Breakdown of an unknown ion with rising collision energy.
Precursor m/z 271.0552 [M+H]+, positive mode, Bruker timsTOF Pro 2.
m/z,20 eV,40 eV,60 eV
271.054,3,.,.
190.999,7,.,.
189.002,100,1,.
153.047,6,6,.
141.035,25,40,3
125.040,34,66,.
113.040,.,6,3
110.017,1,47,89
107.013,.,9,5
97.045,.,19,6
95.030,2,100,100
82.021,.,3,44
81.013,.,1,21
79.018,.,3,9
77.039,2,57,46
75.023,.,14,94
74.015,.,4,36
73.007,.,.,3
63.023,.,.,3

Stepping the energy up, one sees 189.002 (C7H6FO3S+) lose its lead to 95.030 (C6H4F+).
1. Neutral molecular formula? C11H11FN2O3S
2. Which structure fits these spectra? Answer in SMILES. COc1cc(S(=O)(=O)n2ccc(C)n2)ccc1F
